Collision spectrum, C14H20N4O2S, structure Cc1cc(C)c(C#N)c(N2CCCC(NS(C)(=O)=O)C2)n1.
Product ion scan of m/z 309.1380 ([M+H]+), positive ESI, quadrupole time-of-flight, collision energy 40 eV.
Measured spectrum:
Large (30-100%)	160.0878	186.1034	214.1345
Medium (5-30%)	131.0613	148.0878	172.0878	197.1083	198.1069
Small (0-5%)	133.0771	158.0720	159.0925	174.1046	182.0845	185.0952	199.1100	212.1187
